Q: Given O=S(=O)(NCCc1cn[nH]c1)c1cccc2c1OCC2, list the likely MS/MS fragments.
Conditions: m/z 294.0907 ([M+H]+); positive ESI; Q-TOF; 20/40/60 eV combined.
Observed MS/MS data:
Large (above 30% of base peak): [91.0554 / 95.0611]
Medium (5-30%): [119.0500 / 135.0447 / 183.0118 / 294.0914]
Ion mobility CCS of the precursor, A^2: 170.5
